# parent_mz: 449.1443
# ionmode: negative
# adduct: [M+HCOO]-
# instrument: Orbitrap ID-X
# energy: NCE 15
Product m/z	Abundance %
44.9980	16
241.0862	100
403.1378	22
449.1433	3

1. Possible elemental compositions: C17H28F4O2S2 (-1.5 ppm), C11H22F2N6O8 (-1.5 ppm), C21H24O8 (-2.5 ppm), C17H25F5O3S (+4.1 ppm), C16H27F3O6S (-4.8 ppm); 79 CHNOPSFCl formulas within 5 ppm
2. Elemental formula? C21H24O8
3. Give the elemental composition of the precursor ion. C22H25O10-
4. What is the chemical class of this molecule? Stilbenes / Stilbene glycosides
5. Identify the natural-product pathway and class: Shikimates and Phenylpropanoids / Stilbenoids
6. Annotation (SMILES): COc1cc(O)cc(C=Cc2ccc(OC3OC(CO)C(O)C(O)C3O)cc2)c1
7. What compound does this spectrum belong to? Pinostilbenoside
8. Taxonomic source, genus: Pinus
